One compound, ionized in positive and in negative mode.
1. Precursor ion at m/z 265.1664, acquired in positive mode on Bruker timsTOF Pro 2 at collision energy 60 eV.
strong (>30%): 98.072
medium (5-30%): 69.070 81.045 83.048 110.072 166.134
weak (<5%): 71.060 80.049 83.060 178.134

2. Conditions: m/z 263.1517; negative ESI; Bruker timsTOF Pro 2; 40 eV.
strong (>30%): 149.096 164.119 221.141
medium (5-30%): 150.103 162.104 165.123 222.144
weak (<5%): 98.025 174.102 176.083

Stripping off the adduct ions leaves 264.1591 from 265.1664 as [M+H]+, 264.1590 from 263.1517 as [M-H]-.
Suggest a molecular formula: C13H20N4O2. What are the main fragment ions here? from the [M+H]+ precursor, 166.134 C9H16N3+, 110.072 C5H8N3+, 98.072 C4H8N3+, 81.045 C4H5N2+, 69.070 C5H9+. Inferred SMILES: n1c(C2CCCC2)cc(NC(=O)CNC(C)=O)n1C.
